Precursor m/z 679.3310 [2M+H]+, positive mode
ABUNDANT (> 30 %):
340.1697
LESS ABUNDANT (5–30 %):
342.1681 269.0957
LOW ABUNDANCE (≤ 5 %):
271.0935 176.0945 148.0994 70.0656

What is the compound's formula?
C16H25N3O3S
Formula, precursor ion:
C32H51N6O6S2+
Identify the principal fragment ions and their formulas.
269.0957 C12H17N2O3S+
Detected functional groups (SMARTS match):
amide; tertiary amine; sulfonamide; benzene ring; pyrrolidine
Proposed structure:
CCS(=O)(=O)NCCNC(=O)c1ccc(CN2CCCC2)cc1
Exam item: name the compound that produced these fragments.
N-(2-ethanesulfonamidoethyl)-4-[(pyrrolidin-1-yl)methyl]benzamide
MS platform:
Bruker timsTOF Pro 2
Collision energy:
stepped 20/40/60 eV
CCS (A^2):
253.3
